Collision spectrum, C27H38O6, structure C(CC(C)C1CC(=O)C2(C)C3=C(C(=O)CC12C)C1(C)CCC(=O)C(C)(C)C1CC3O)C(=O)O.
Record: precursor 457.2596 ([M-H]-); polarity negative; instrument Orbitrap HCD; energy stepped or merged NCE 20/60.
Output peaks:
m/e & RelativeIntensity (%) \\
59.013 & 11 \\
97.065 & 13 \\
107.050 & 4 \\
111.045 & 6 \\
137.097 & 4 \\
149.060 & 100 \\
205.123 & 4 \\
209.118 & 13 \\
247.134 & 6 \\
285.149 & 4 \\
287.165 & 4 \\
457.259 & 80 \\
